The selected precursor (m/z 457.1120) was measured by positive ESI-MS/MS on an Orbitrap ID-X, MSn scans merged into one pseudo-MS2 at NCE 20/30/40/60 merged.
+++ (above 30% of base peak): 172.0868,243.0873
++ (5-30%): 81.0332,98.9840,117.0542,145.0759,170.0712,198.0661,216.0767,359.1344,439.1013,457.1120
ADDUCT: [M+H]+
FORMULA: C17H21N4O9P
SMILES: Cc1cc2nc3c(=O)[nH]c(=O)nc-3n(CC(O)C(O)C(O)COP(=O)(O)O)c2cc1C
NAME: flavin mononucleotide
REPORTED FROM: Homo sapiens
